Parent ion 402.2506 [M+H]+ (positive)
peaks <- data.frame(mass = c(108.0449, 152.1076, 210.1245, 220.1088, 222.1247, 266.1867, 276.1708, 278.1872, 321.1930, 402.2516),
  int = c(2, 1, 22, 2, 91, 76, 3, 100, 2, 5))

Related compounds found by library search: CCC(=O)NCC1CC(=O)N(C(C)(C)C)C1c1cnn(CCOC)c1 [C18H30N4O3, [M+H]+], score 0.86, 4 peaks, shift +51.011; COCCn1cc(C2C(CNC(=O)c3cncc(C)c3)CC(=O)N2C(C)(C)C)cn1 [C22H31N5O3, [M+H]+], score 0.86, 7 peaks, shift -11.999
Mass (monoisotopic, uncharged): 401.2427
What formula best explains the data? C21H31N5O3
Structural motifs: amide; lactam; methoxy; pyrazole
Elucidated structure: COCCn1cc(C2C(CNC(=O)c3cccn3C)CC(=O)N2C(C)(C)C)cn1
Instrument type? Bruker timsTOF Pro 2
Which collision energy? 20 eV
Collision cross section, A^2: 198.0
